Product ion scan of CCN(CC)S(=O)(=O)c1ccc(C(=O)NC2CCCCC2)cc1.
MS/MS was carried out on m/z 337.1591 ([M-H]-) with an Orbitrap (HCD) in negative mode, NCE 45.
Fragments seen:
abundant (> 30 %) | 184.0428; 139.9931
less abundant (5–30 %) | 136.0430; 63.9619; 141.0007
